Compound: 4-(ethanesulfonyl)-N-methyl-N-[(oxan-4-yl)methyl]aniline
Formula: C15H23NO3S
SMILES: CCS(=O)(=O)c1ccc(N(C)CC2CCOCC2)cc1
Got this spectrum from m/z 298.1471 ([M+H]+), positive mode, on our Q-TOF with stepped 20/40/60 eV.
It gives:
No. mass Abundance ion
1 79.0549 4 C6H7+
2 81.0707 10 C6H9+
3 99.0809 100 C6H11O+
4 106.0657 7 C7H8N+
5 107.0734 11 C7H9N+
6 119.0734 4 C8H9N+
7 120.0812 6 C8H10N+
8 122.0607 4
9 154.0328 9 C7H8NOS+
10 200.0753 14 C9H14NO2S+
11 212.0750 6 C10H14NO2S+
12 298.1479 55 C15H24NO3S+
